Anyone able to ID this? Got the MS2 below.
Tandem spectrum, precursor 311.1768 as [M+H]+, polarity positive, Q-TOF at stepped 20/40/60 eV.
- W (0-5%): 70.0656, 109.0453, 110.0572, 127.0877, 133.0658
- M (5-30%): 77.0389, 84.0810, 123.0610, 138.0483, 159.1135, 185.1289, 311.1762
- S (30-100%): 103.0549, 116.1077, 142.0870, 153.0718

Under [M+H]+, neutral M equals 311.1768 - 1.0073 = 310.1695 Da.
Mass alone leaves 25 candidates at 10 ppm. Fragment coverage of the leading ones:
C16H23FN2O3 +0.8 ppm, 98%
C19H22N2O2 +4.5 ppm, 60%
C16H26N2O2S -6.4 ppm, 60%
C12H19FN8O +9.5 ppm, 75%
Only C16H23FN2O3 explains m/z 142.0870, assigning it to C7H12NO2+; C12H19FN8O does not.
Chosen: C16H23FN2O3. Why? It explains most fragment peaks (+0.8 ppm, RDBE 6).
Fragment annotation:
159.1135 C7H15N2O2+, loss of C9H9FO
153.0718 C9H10FO+, loss of C7H14N2O2
142.0870 C7H12NO2+, loss of C9H12FNO
138.0483 C8H7FO+, loss of C8H17N2O2
116.1077 C6H14NO+, loss of C10H10FNO2
84.0810 C5H10N+, loss of C11H14FNO3; tetrahydropyridinium (piperidine type)
77.0389 C6H5+, loss of C10H19FN2O3; phenyl
Product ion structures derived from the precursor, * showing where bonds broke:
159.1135 *NC(=O)N1CCC(OC)CC1
153.0718 *C(C)c1c(F)cccc1OC
142.0870 *C(=O)N1CCC(OC)CC1
116.1077 *N1CCC(OC)CC1
Record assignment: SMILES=COc1cccc(F)c1C(C)NC(=O)N1CCC(OC)CC1; formula=C16H23FN2O3
